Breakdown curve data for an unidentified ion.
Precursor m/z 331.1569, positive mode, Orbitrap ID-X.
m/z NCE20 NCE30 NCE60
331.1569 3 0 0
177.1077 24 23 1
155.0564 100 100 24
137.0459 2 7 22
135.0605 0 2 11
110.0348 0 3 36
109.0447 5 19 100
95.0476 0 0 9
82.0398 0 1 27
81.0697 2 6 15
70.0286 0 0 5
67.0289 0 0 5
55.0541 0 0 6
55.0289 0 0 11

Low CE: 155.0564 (C5H7N4O2+) most intense. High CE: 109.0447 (C7H6F+) most intense.
Precursor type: [M+H]+. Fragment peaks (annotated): 177.1077 C12H14F+, 155.0564 C5H7N4O2+, 137.0459 C5H5N4O+, 135.0605 C9H8F+, 110.0348 C4H4N3O+, 109.0447 C7H6F+, 81.0697 C6H9+. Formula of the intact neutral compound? C17H19FN4O2. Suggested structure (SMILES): O=C(NO)c1cnc(NC2(c3cccc(F)c3)CCCCC2)nc1.
